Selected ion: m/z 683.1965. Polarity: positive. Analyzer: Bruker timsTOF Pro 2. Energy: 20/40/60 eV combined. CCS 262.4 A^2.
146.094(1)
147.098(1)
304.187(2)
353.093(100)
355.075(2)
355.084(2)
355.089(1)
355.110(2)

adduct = [2M+Na]+
formula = C17H18N2O3S
fragments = 353.093 C17H18N2NaO3S+
groups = carboxylic acid, amide, benzene ring, pyrrolidine, thiazole
smiles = O=C(O)C1CC2CCCCC2N1C(=O)c1ccc2ncsc2c1
name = 1-(1,3-benzothiazole-6-carbonyl)-octahydro-1H-indole-2-carboxylic acid
